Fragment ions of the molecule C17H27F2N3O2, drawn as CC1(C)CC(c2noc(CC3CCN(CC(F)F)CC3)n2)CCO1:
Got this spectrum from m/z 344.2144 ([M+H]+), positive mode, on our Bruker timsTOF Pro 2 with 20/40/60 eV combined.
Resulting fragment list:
strong (>30%): 146.0787 344.2150
medium (5-30%): 137.1084 138.0934 155.1189 190.1050
weak (<5%): 83.0498 95.0863 144.0630
CCS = 176.1
